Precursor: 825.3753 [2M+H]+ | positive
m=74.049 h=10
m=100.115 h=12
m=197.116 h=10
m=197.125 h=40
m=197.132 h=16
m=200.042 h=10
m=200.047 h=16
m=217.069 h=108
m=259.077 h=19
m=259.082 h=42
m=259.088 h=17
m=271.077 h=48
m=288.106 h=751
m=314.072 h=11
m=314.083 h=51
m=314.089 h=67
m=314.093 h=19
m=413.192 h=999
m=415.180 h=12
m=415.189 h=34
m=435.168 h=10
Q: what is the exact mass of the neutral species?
412.1835
Molecular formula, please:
C18H23F3N6O2
Count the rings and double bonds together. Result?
9
Which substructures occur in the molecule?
amide; urea; pyridine; trifluoromethyl
What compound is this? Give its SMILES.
O=C(CCNC(=O)NC1CCCCC1)NCc1nnc2ccc(C(F)(F)F)cn12
Instrument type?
Bruker timsTOF Pro 2
Collision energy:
20/40/60 eV combined
CCS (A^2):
268.7
